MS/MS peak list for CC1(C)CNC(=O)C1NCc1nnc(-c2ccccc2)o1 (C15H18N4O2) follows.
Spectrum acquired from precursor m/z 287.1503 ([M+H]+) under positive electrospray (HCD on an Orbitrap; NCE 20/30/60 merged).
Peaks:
(141.102, 999)
(84.081, 760)
(287.150, 283)
(147.055, 190)
(113.107, 182)
(72.081, 132)
(69.070, 59)
(105.034, 49)
(230.129, 38)
(95.049, 34)
(42.034, 29)
(112.076, 22)
